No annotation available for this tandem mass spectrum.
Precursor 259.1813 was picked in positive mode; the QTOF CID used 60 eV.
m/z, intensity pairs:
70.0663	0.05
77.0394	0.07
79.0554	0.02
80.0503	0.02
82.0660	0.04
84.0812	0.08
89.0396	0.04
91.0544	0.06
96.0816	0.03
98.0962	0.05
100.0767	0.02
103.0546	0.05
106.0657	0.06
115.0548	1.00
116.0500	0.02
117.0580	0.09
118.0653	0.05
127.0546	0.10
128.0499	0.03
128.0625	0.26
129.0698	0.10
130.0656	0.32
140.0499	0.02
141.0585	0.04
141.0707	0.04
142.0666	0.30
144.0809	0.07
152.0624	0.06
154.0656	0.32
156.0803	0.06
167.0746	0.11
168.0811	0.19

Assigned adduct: [M+H]+. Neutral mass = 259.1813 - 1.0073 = 258.1740 Da.
Of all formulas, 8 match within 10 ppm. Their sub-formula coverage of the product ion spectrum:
C16H22N2O +3.1 ppm, 81%
C6H20F2N8O +4.7 ppm, 25%
C9H19FN8 +9.1 ppm, 55%
C9H19FN8 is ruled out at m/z 100.0767, a fragment that C16H22N2O explains as C5H10NO+.
C16H22N2O accounts for the largest share of fragment intensity and is selected (+3.1 ppm, RDBE 7).
My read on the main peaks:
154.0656 C11H8N+, loss of C5H15NO
142.0666 C10H8N+, loss of C6H15NO
130.0656 C9H8N+, loss of C7H15NO; indolylmethyl (quinolinium)
128.0625 C10H8+, loss of C6H15N2O
115.0548 C9H7+, loss of C7H16N2O
Identified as CC(O)CN1CCC(c2c[nH]c3ccccc23)CC1 (molecular formula C16H22N2O).
